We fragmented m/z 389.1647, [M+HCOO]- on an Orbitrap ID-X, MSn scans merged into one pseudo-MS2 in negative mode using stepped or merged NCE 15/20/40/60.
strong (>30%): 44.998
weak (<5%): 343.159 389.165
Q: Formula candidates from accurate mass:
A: C16H26FN2O3P (0.0 ppm), C18H24N4OS (-1.7 ppm), C12H23F3N4O4 (-1.9 ppm), C14H27ClF2N2O3 (-3.9 ppm), C18H21FN4O2 (+4.8 ppm); 24 CHNOPSFCl formulas within 5 ppm
Q: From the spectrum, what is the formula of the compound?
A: C18H24N4OS
Q: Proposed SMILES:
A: CC(C)(C)NC(=O)C1CCN(c2ncnc3sc4c(c23)CCC4)C1
